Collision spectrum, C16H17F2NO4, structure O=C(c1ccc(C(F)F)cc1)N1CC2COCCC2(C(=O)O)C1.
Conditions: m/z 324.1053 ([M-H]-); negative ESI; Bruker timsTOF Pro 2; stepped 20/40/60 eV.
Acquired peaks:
+++ over 30% | 280.116, 324.106
++ 5 to 30% | 107.031, 127.037, 170.043, 250.105
CCS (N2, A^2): 178.8
